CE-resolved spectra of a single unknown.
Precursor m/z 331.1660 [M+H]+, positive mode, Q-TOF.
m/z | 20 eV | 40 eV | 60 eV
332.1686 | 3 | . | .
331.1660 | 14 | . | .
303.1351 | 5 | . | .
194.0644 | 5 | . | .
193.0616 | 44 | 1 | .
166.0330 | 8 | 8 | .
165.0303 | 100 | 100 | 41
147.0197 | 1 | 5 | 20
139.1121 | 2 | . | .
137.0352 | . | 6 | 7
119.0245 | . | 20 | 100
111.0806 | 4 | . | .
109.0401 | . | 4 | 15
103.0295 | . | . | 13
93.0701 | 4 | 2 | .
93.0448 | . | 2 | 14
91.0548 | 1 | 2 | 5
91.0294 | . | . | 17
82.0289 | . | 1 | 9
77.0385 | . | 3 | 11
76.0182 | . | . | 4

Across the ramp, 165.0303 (C7H5N2O3+) is the base peak at the low end and 119.0245 (C6H3N2O+) at the high end.
fragments	193.0616 C9H9N2O3+, 165.0303 C7H5N2O3+, 147.0197 C7H3N2O2+, 119.0245 C6H3N2O+, 103.0295 C6H3N2+, 93.0448 C5H5N2+, 91.0294 C5H3N2+, 77.0385 C6H5+
formula	C18H22N2O4
smiles	CCOC1CC(OC(=O)c2cnc3onc(CC)c3c2)C12CCC2
